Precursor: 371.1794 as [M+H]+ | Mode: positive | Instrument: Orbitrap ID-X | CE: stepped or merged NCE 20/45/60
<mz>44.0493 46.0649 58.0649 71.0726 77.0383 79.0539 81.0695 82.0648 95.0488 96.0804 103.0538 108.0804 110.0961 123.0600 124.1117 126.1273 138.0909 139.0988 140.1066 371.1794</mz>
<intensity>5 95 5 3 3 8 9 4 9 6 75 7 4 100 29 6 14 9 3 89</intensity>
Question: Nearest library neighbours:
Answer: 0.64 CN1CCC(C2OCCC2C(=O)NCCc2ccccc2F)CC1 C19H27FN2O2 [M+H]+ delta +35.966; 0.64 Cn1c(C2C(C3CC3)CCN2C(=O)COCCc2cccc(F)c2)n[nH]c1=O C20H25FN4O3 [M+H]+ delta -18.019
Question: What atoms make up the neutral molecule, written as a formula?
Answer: C18H27FN2O3S
Question: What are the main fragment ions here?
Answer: 138.0909 C8H12NO+; 124.1117 C8H14N+; 123.0600 C8H8F+; 103.0538 C8H7+; 46.0649 C2H8N+
Question: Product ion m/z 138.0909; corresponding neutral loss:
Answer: C10H16FNO2S
Question: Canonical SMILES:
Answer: CN(C)C1CCC2C(C1)OCCN2S(=O)(=O)CCc1ccc(F)cc1
